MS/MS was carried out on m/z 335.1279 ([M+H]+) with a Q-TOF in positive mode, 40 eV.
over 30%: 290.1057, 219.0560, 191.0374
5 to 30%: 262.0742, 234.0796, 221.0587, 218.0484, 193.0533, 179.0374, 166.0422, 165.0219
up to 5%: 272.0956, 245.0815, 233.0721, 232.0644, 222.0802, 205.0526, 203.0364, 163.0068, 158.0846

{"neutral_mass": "334.1197", "formula": "C16H19ClN4O2", "smiles": "N#Cc1c(Cl)cccc1N1CCN(C2(C(N)=O)CCOC2)CC1"}
